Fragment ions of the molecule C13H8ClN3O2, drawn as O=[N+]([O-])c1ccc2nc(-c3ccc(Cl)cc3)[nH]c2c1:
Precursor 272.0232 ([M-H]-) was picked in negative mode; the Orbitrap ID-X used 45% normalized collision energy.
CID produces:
(115.030 7) "C7H3N2-"
(202.030 6)
(214.030 6)
(226.029 34) "C13H7ClN2-"
(242.024 100) "C13H7ClN2O-"
(272.022 55) "C13H7ClN3O2-"
